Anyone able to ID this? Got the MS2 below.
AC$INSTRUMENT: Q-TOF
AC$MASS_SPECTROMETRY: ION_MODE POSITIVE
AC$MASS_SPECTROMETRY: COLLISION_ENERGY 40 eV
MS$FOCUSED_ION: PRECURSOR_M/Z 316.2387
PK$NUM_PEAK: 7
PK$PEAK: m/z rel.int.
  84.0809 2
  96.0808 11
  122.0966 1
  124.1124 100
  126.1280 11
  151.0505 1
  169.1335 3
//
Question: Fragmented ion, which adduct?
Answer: [M+H]+
Question: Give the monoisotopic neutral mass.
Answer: 315.2311
Question: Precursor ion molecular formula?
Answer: C19H30N3O+
Question: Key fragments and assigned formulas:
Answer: 126.1280 C8H16N+; 124.1124 C8H14N+; 96.0808 C6H10N+
Question: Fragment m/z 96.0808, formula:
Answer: C6H10N+
Question: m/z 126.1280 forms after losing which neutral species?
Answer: C11H14N2O
Question: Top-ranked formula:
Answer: C19H29N3O
Question: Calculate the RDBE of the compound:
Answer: 7
Question: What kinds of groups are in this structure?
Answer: amide, tertiary amine, benzene ring, piperidine, pyrrolidine
Question: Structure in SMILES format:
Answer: CN(C)CCc1ccc(NC(=O)C2CCCC3CCCN32)cc1
